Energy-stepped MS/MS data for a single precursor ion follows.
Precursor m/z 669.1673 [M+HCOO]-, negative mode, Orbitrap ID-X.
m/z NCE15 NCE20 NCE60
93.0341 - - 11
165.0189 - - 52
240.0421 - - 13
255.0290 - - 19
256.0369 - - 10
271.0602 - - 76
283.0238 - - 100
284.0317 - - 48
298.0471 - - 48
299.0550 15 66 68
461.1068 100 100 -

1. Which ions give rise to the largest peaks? 461.1068 C22H21O11-; 299.0550 C16H11O6-; 298.0471 C16H10O6-; 271.0602 C15H11O5-; 93.0341 C6H5O-
2. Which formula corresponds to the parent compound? C28H32O16
3. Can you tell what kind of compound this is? Flavonoid glycosides
4. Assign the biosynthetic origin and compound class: Shikimates and Phenylpropanoids > Flavonoids > Flavonols
5. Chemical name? Complanatuside
6. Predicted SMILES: COc1cc(O)c2c(=O)c(OC3OC(CO)C(O)C(O)C3O)c(-c3ccc(OC4OC(CO)C(O)C(O)C4O)cc3)oc2c1
